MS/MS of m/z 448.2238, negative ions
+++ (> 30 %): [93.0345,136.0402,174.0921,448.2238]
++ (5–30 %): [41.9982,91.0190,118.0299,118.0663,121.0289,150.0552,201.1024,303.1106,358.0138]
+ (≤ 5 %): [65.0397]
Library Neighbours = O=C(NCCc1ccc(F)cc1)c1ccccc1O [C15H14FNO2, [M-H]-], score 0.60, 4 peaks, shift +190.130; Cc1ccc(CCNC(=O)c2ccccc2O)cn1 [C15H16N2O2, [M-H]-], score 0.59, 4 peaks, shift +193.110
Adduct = [M-H]-
Formula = C26H31N3O4
Diagnostic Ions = 41.9982 = cyanate
Name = N-[2-(2-METHOXYBENZOYL)-3-(PIPERIDINE-1-CARBONYL)-1,2,3,4-TETRAHYDROISOQUINOLIN-7-YL]PROPANAMIDE
Smiles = CCC(=O)Nc1ccc2c(c1)CN(C(=O)c1ccccc1OC)C(C(=O)N1CCCCC1)C2
Instrument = Orbitrap ID-X, MSn scans merged into one pseudo-MS2
Collision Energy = NCE 20/40/45/60 merged
